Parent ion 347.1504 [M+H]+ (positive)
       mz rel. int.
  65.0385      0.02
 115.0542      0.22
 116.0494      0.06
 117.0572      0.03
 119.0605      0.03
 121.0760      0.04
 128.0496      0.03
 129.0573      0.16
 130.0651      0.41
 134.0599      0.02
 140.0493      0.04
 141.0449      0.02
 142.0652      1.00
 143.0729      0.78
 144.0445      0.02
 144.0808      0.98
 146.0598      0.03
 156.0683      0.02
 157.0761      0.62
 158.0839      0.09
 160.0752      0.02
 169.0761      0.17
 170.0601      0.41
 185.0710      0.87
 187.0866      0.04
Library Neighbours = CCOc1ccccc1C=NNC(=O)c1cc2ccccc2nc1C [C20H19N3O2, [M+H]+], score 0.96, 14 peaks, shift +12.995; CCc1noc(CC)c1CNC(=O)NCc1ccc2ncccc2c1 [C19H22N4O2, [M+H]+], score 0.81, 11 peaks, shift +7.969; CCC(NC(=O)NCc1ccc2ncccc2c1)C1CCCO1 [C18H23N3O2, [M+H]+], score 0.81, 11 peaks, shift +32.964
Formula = C20H18N4O2
Precursor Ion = C20H19N4O2+
Smiles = CC(=O)Nc1ccc(C=NNC(=O)c2cc3ccccc3nc2C)cc1
Instrument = Orbitrap ID-X
Collision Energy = NCE 60%
